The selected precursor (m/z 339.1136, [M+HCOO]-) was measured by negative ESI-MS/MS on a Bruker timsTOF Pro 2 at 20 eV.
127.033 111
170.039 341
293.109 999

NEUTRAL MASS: 294.1150
FORMULA: C13H18N4O2S
FRAGMENTS: 293.109 C13H17N4O2S-; 170.039 C6H8N3OS-; 127.033 C5H7N2S-
GROUPS: urea, thiazole
SMILES: Cc1ncsc1CNC(=O)NC(C)c1c(C)noc1C
NAME: 1-[1-(3,5-dimethyl-1,2-oxazol-4-yl)ethyl]-3-[(4-methyl-1,3-thiazol-5-yl)methyl]urea
